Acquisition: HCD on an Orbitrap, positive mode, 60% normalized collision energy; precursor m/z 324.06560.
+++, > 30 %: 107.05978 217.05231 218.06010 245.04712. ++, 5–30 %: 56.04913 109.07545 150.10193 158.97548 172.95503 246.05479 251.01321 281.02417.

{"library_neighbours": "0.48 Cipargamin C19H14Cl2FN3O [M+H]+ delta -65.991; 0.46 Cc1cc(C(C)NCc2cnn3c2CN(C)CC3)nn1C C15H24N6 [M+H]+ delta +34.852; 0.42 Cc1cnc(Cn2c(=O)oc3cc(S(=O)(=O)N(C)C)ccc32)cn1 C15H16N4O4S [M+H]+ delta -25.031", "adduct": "[M+H]+", "candidate_formulas": "C13H19ClFNOS2 (+0.8 ppm), C8H12Cl2FN9 (+2.0 ppm), C15H15Cl2N3O (-2.8 ppm), C9H17F3NO4PS (+4.7 ppm); 43 CHNOPSFCl formulas within 5 ppm", "formula": "C15H15Cl2N3O", "rdbe": "9", "groups": "ketone; benzene ring; imidazole; aryl chloride", "smiles": "Cc1cnc(C(=CN(C)C)C(=O)c2ccc(Cl)cc2Cl)[nH]1"}
